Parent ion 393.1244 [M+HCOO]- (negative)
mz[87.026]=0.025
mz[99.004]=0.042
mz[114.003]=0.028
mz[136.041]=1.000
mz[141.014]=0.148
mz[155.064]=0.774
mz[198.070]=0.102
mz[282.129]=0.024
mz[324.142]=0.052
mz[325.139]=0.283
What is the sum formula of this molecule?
C16H20N4O3S
Identify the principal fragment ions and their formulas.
136.041 C7H6NO2-
Substructure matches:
nitro; urea; benzene ring; thiazole
Inferred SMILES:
CCc1nc(C(C)NC(=O)NCCc2ccc([N+](=O)[O-])cc2)cs1
MS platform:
Bruker timsTOF Pro 2
CE:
40 eV
Collision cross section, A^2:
194.7
